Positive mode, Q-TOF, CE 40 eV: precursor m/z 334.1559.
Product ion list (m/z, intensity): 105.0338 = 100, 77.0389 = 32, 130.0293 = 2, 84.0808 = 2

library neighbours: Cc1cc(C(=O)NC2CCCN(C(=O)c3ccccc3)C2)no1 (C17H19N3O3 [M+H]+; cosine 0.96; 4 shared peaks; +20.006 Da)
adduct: [M+H]+
neutral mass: 333.1477
formula: C20H19N3O2
fragments: 105.0338 C7H5O+, 77.0389 C6H5+
diagnostic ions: 105.0338 = benzoyl, 77.0389 = phenyl
smiles: N#Cc1cccc(C(=O)NC2CCCN(C(=O)c3ccccc3)C2)c1
